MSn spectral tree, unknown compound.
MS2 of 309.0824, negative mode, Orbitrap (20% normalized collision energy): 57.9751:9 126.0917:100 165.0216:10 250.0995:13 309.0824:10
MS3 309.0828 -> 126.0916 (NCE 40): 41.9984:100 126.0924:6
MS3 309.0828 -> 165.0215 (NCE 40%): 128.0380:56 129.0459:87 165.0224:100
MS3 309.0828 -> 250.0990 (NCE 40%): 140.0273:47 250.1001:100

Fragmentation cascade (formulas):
C15H18ClN2OS- -(C8H6ClNS)-> C7H12NO-
C15H18ClN2OS- -(CHNS)-> C14H17ClNO-
Adduct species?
[M-H]-
Determine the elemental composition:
C15H19ClN2OS
Candidate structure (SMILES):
Cc1ccc(NC(=S)NC(=O)C2CCCCC2)cc1Cl
Best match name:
N-[(3-chloro-4-methylphenyl)carbamothioyl]cyclohexanecarboxamide
